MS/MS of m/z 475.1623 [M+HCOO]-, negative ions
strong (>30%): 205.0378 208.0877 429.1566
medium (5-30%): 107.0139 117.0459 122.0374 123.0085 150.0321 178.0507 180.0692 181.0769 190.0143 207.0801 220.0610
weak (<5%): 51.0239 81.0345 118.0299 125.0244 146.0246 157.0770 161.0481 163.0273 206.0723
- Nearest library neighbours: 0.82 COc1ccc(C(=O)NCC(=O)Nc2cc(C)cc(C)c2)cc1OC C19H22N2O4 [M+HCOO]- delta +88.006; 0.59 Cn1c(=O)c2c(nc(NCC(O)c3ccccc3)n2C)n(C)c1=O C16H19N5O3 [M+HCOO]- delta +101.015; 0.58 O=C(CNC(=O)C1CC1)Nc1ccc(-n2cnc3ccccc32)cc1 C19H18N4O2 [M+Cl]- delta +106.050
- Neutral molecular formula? C24H22N4O4
- Major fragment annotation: 429.1566 C24H21N4O4-, 208.0877 C13H10N3-, 207.0801 C13H9N3-, 150.0321 C8H6O3-, 117.0459 C7H5N2-
- Candidate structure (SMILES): c1cc(NC(=O)CNC(=O)c2ccc(OC)c(OC)c2)ccc1-n1cnc2ccccc21
- MS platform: Orbitrap ID-X, MSn scans merged into one pseudo-MS2
- Energy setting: stepped or merged NCE 15/20/40/60
